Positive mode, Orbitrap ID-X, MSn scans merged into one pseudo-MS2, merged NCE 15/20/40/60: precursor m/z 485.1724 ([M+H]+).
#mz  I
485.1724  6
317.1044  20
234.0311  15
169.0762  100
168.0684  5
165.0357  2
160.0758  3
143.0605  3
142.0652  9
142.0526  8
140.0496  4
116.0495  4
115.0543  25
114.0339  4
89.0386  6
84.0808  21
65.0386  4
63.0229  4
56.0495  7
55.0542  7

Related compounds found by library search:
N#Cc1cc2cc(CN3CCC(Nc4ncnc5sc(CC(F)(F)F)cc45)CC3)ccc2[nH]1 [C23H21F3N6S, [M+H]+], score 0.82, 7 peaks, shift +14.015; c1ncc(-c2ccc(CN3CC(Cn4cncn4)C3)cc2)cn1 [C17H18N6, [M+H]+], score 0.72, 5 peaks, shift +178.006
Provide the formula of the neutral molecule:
C24H23F3N6S
Determine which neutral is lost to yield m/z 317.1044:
C11H8N2
What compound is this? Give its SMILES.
Cc1c(CN2CCC(Nc3ncnc4sc(CC(F)(F)F)cc34)CC2)ccc2[nH]c(C#N)cc12
